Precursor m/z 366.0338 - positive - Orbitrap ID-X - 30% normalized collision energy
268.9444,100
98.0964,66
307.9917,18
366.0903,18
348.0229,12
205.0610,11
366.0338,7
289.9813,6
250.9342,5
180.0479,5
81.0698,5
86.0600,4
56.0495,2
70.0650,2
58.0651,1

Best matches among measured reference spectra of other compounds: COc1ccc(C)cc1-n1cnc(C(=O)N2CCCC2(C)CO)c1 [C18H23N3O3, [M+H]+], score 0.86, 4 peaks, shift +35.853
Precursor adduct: [M+H]+
Calc. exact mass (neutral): 365.0263
Give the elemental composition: C16H16BrNO4
Give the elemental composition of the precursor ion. C16H17BrNO4+
Q: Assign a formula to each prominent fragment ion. 348.0229 C16H15BrNO3+, 307.9917 C13H11BrNO3+, 98.0964 C6H12N+
Degree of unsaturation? 9
